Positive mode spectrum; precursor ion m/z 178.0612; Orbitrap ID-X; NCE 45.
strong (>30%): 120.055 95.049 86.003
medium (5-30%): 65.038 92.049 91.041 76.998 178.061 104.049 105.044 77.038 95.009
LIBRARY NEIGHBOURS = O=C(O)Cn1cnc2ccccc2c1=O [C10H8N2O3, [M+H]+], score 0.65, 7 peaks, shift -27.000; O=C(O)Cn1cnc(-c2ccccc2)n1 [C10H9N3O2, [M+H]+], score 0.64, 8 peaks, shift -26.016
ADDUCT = [M+H]+
FORMULA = C8H7N3O2
FRAGMENTS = 120.055 C6H6N3+; 77.038 C6H5+
SMILES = O=C(O)Cn1nnc2ccccc21
